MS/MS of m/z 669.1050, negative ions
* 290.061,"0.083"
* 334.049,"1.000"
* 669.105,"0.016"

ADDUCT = [2M-H]-
FORMULA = C16H14ClNO5
INSTRUMENT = Bruker timsTOF Pro 2
COLLISION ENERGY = 20 eV
CCS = 265.2
